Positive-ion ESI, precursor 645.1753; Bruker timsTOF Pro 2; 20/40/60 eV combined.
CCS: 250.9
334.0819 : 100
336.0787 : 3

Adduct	[2M+Na]+
Formula	C15H18ClNO4
